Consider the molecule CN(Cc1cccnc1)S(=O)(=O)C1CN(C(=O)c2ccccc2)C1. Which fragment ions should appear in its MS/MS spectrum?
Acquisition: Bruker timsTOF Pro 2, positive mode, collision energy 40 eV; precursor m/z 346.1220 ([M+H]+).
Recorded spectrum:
#m/z,Rel. Int.
77.0386,26
92.0497,15
105.0338,100
121.0764,2
CCS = 175.4
